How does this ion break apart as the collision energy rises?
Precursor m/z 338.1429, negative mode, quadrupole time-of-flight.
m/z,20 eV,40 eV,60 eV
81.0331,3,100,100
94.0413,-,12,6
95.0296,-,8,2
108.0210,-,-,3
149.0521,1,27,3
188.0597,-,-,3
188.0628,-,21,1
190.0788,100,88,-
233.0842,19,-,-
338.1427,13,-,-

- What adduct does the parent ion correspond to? [M-H]-
- List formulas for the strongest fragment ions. 233.0842 C11H10FN4O-; 190.0788 C10H9FN3-; 188.0628 C10H7FN3-; 94.0413 C4H4N3-
- What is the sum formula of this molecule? C18H18FN5O
- Connectivity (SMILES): O=C(NCCc1ccccn1)Nc1ccnn1Cc1ccc(F)cc1
